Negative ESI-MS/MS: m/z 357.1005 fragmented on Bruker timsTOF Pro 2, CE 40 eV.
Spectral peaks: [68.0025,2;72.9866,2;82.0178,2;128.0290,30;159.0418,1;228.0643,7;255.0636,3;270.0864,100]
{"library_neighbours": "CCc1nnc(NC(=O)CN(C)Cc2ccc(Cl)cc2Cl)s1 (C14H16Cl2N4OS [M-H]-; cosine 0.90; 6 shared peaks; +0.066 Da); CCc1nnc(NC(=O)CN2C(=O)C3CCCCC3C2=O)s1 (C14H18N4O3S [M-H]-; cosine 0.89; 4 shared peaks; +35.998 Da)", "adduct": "[M-H]-", "formula": "C15H17F3N4OS", "fragments": "228.0643 C11H9F3NO-; 128.0290 C4H6N3S-", "groups": "amide, tertiary amine, benzene ring, trifluoromethyl", "smiles": "s1c(CC)nnc1NC(=O)CN(C)Cc1ccc(C(F)(F)F)cc1"}
